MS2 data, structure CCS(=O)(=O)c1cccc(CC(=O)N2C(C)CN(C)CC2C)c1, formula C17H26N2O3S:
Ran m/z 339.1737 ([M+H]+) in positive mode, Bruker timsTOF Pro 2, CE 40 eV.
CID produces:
big peaks: 129.1391 [C7H17N2+],183.0479 [C9H11O2S+]
mid-size peaks: 72.0808 [C4H10N+],127.1233 [C7H15N2+],268.1007 [C13H18NO3S+],155.0163 [C7H7O2S+],112.1125 [C7H14N+],84.0807 [C5H10N+],210.0582 [C10H12NO2S+]
small peaks: 185.0447,112.0996 [C6H12N2+],164.0169 [C8H6NOS+]
Collision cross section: 178.4
